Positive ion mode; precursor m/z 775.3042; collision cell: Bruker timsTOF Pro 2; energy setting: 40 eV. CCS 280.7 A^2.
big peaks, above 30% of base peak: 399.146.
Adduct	[2M+Na]+
Formula	C18H24N4O3S
Precursor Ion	C36H48N8NaO6S2+
Fragments	399.146 C18H24N4NaO3S+
